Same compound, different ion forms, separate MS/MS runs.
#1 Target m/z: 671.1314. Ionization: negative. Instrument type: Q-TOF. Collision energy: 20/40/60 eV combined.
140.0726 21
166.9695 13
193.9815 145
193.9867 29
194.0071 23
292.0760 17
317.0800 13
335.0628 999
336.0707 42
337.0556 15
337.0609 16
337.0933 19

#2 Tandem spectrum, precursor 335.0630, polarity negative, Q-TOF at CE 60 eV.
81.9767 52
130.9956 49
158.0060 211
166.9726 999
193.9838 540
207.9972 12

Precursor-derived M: 336.0693 from 671.1314 as [2M-H]-, 336.0703 from 335.0630 as [M-H]-.
- Molecular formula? C16H17ClN2O2S
- Major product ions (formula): from the [2M-H]- precursor, 335.0628 C16H16ClN2O2S-
- SMILES: O=C(O)C1CCN(Cc2nc(-c3cccc(Cl)c3)cs2)CC1
